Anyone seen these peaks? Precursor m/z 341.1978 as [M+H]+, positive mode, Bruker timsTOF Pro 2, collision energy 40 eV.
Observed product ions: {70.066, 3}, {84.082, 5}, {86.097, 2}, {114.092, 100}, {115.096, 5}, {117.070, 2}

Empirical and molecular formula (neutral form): C19H24N4O2. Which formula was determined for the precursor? C19H25N4O2+. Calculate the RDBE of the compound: 10. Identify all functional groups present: amide, tertiary amine, benzene ring, morpholine, pyrazole. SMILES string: O=C(Nc1cnn(CCN2CCOCC2)c1)C1(c2ccccc2)CC1.
